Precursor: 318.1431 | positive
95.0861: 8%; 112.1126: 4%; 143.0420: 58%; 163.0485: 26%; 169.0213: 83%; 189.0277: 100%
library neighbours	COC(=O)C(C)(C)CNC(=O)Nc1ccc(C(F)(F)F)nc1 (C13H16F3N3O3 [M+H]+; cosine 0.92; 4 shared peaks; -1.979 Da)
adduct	[M+H]+
candidate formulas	C14H18F3N3O2 (+2.2 ppm), C9H19ClF3N7 (+4.9 ppm), C14H24ClN3OS (+9.3 ppm), C12H17F6N3 (+10.0 ppm); 40 CHNOPSFCl formulas within 10 ppm
formula	C14H18F3N3O2
fragments	189.0277 C7H4F3N2O+; 169.0213 C7H3F2N2O+; 163.0485 C6H6F3N2+; 143.0420 C6H5F2N2+; 95.0861 C7H11+
smiles	O=C(NCC1CCCCC1O)Nc1ccc(C(F)(F)F)nc1
instrument	Bruker timsTOF Pro 2
collision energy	40 eV
ccs	172.1
